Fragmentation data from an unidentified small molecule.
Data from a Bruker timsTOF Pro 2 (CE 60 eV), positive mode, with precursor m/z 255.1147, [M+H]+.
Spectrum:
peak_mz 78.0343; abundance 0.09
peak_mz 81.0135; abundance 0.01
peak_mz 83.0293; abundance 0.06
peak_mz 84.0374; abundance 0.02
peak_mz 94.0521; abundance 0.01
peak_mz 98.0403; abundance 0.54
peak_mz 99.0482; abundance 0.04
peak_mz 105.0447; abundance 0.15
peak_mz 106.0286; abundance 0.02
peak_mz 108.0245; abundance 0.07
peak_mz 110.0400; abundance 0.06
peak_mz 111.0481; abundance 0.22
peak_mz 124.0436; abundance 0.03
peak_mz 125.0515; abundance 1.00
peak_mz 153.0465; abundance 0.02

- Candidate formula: C12H15FN2O3
- Output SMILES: COC(=O)Nc1ccc(NC(=O)C(C)C)cc1F
